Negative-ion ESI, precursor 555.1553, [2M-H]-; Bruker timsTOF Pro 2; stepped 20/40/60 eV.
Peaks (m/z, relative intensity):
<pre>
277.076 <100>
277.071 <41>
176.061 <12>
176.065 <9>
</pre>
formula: C12H11FN4O3
precursor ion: C24H21F2N8O6-
